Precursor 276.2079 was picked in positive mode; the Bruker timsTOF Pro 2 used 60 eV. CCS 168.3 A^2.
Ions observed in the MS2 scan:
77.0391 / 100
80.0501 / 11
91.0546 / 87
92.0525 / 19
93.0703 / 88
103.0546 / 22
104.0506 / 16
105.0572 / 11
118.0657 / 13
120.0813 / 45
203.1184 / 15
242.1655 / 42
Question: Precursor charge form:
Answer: [M+H]+
Question: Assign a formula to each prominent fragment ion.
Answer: 242.1655 C15H20N3+; 203.1184 C12H15N2O+; 120.0813 C8H10N+; 118.0657 C8H8N+; 104.0506 C7H6N+; 103.0546 C8H7+; 93.0703 C7H9+; 91.0546 C7H7+
Question: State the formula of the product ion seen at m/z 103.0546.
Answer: C8H7+
Question: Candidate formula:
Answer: C16H25N3O
Question: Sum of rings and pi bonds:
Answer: 6
Question: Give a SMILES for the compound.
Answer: CC(C)c1cccc(C(=O)N2CC(C)N(C)C(C)C2)n1
